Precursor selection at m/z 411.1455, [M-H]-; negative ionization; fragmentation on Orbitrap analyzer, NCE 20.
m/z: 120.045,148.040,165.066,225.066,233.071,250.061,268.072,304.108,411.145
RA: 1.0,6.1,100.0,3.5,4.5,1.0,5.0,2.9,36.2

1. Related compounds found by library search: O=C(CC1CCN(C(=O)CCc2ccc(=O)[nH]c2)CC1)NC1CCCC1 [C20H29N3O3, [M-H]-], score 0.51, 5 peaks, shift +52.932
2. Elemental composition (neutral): C24H20N4O3
3. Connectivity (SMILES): O=C(CN1C(=O)c2cccnc2Oc2ccccc21)NCCc1c[nH]c2ccccc12
